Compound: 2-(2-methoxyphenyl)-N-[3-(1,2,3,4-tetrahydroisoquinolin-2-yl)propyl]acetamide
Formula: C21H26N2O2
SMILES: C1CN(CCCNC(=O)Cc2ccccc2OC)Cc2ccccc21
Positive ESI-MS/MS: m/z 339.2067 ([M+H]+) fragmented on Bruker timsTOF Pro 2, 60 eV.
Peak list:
strong (>30%): 91.055 [C7H7+] 121.066 [C8H9O+]
medium (5-30%): 93.070 [C7H9+] 146.097 [C10H12N+]
weak (<5%): 65.039 [C5H5+] 77.039 [C6H5+]
Collision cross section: 181.2
